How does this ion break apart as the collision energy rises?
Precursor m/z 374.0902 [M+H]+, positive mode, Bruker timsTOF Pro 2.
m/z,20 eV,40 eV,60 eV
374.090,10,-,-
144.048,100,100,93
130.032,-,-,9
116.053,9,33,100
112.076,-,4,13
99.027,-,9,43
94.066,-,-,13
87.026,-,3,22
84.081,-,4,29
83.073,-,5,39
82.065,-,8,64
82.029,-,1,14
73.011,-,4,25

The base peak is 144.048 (C6H10NOS+) when the collision energy is low and 116.053 (C5H10NS+) when it is high.
Fragments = 144.048 C6H10NOS+; 116.053 C5H10NS+; 112.076 C6H10NO+; 99.027 C5H7S+; 94.066 C6H8N+; 87.026 C4H7S+; 84.081 C5H10N+; 83.073 C5H9N+
Formula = C14H14F3N5O2S
Smiles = C1CCC(Sc2nnnn2-c2ccc(OC(F)(F)F)cc2)C(=O)NC1
